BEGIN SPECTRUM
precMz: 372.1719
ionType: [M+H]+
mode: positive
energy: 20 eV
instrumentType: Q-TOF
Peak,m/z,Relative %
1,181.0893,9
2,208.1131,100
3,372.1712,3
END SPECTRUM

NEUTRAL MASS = 371.1634
FORMULA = C23H21N3O2
FRAGMENTS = 208.1131 C15H14N+; 181.0893 C13H11N+
GROUPS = amide; aniline nitrogen; benzene ring
SMILES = CC(Nc1ccc2c(c1)Cc1ccccc1-2)C(=O)Nc1ccc(C(N)=O)cc1
NAME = 4-{2-[(9H-fluoren-2-yl)amino]propanamido}benzamide
